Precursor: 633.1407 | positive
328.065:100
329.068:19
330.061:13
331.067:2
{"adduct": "[2M+Na]+", "neutral_mass": "305.0756", "formula": "C12H19NO4S2", "fragments": "328.065 C12H19NNaO4S2+", "rdbe": "4", "instrument": "Bruker timsTOF Pro 2", "collision_energy": "40 eV", "ccs": "244.3"}
